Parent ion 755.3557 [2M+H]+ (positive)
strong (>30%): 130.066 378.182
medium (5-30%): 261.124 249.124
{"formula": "C22H23N3O3", "fragments": "378.182 C22H24N3O3+; 261.124 C14H17N2O3+; 130.066 C9H8N+", "smiles": "COc1ccc(N2CC(C(=O)N(C)Cc3cc4ccccc4[nH]3)CC2=O)cc1", "name": "N-[(1H-indol-2-yl)methyl]-1-(4-methoxyphenyl)-N-methyl-5-oxopyrrolidine-3-carboxamide", "instrument": "Bruker timsTOF Pro 2", "collision_energy": "40 eV", "ccs": "265.7"}
